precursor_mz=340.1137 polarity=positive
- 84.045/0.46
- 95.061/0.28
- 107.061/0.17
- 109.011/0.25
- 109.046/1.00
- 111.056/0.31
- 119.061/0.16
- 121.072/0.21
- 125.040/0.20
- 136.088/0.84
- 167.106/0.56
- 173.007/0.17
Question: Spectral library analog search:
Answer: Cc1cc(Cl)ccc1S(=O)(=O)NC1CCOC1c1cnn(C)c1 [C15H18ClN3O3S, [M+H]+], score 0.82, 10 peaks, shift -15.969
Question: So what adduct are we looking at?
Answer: [M+H]+
Question: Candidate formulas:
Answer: C10H22ClN7S2 (-0.7 ppm), C15H18FN3O3S (+3.3 ppm), C15H13N7O3 (-4.6 ppm); 74 CHNOPSFCl formulas within 10 ppm
Question: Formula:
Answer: C15H18FN3O3S
Question: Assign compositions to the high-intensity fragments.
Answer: 111.056 C5H7N2O+, 109.046 C7H6F+, 84.045 C4H6NO+
Question: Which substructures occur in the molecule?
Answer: sulfonamide; benzene ring; pyrazole; aryl fluoride
Question: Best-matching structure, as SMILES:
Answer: c1nn(C)cc1C1OCCC1NS(=O)(=O)c1cccc(C)c1F
Question: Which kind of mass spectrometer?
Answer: Bruker timsTOF Pro 2
Question: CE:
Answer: 40 eV
Question: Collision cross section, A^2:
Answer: 174.2
